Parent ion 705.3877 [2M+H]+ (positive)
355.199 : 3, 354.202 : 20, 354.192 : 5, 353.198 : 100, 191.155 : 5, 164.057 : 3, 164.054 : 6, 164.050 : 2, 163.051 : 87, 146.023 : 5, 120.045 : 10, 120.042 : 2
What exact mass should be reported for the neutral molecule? 352.1899
Elemental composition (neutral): C20H24N4O2
What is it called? {4-[3-methyl-4-(3-methylphenyl)piperazine-1-carbonyl]phenyl}urea
2D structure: Cc1cccc(N2CCN(C(=O)c3ccc(NC(N)=O)cc3)CC2C)c1
MS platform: Bruker timsTOF Pro 2
CE: 20/40/60 eV combined
Collision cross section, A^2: 279.5
